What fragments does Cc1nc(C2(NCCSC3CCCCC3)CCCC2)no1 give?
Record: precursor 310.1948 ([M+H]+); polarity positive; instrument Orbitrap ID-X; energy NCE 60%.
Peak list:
LOW (below 5%): 101.1070 180.0811
MID (5-30%): 86.0961 [C5H12N+] 167.0730
HIGH (above 30% of base peak): 55.0540 [C4H7+] 61.0104 [C2H5S+] 83.0852 [C6H11+] 182.0966
